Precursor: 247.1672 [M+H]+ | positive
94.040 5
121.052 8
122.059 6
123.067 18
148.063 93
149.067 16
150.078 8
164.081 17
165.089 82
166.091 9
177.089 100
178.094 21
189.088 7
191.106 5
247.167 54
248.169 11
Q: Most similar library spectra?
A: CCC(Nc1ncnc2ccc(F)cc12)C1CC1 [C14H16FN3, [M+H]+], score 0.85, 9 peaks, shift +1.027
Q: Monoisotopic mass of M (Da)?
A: 246.1593
Q: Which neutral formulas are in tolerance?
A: C9H19FN6O (-2.1 ppm), C12H18N6 (+2.6 ppm), C11H23ClN4 (-4.9 ppm), C11H22N2O4 (+8.0 ppm), C16H22O2 (-8.4 ppm); 6 CHNOPSFCl formulas within 10 ppm
Q: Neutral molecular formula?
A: C12H18N6
Q: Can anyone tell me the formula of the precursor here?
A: C12H19N6+
Q: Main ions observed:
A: 177.089 C7H9N6+, 165.089 C6H9N6+, 164.081 C6H8N6+, 150.078 C6H8N5+, 148.063 C6H6N5+
Q: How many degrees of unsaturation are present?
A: 7
Q: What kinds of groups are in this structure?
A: piperidine; pyrazole; pyrimidine
Q: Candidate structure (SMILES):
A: CC1CCCCN1c1nc(N)nc2c1cnn2C
Q: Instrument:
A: Bruker timsTOF Pro 2
Q: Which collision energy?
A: 40 eV
Q: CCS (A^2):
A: 157.8
